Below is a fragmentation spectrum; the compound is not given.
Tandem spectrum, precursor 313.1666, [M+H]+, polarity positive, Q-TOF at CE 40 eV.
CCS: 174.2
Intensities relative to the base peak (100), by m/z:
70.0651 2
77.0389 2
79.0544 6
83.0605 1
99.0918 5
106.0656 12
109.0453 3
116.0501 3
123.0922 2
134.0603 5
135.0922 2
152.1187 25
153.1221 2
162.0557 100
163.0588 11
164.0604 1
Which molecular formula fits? C17H20N4O2
Structure, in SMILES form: O=C(c1ccc(C2CC2)nc1O)N1CCCC(c2ccn[nH]2)C1
